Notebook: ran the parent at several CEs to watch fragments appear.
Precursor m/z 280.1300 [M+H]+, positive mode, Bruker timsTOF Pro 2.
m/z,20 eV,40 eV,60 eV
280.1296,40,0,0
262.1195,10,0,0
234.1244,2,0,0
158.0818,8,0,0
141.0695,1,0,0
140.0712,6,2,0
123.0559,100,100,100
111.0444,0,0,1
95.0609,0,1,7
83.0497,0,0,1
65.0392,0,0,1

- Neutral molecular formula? C13H17N3O4
- Annotated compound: rac-(3aR,6aR)-5-(3,4-dimethyl-1H-pyrazole-5-carbonyl)-hexahydro-1H-furo[3,4-c]pyrrole-3a-carboxylic acid
- SMILES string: Cc1n[nH]c(C(=O)N2CC3COCC3(C(=O)O)C2)c1C
